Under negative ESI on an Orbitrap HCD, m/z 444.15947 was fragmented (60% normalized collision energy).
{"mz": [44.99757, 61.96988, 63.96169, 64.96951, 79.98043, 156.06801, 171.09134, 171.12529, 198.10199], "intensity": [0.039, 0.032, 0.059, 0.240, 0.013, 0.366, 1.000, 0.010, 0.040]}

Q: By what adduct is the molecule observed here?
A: [M+HCOO]-
Q: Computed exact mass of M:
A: 399.1617
Q: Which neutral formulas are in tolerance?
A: C19H27F2N3S2 (-0.4 ppm), C16H32Cl2N3O2P (+0.9 ppm), C21H25N3O3S (-1.0 ppm), C12H27FN7O3PS (-1.3 ppm); 54 CHNOPSFCl formulas within 5 ppm
Q: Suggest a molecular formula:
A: C21H25N3O3S
Q: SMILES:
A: COc1ccc(CCS(=O)(=O)NCCc2ccc(-c3ccnn3C)cc2)cc1
